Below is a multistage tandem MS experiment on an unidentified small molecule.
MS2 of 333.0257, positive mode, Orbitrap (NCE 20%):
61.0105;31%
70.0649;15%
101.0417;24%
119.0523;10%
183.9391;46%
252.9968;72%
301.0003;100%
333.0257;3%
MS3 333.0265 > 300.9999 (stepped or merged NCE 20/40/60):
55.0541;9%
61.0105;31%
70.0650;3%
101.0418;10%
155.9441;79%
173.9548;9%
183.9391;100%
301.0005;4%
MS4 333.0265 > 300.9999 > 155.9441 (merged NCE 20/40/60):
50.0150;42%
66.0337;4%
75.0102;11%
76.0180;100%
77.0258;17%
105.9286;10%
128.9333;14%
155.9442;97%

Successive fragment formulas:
C12H18BrN2O2S+ -(CH4O)-> C11H14BrN2OS+ -(C6H11NOS)-> C5H3BrN+
Question: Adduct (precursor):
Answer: [M+H]+
Question: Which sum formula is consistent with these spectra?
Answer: C12H17BrN2O2S
Question: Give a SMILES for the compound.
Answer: COC(CCSC)CNC(=O)c1cncc(Br)c1
